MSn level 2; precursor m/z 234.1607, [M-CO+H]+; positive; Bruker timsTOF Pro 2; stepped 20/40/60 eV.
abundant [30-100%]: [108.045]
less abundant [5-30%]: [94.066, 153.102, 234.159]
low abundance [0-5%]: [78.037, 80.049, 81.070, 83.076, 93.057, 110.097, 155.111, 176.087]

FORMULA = C14H19N3O2
SMILES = C1CCCC2C1NC(=O)CN2C(=O)c1cccn1C
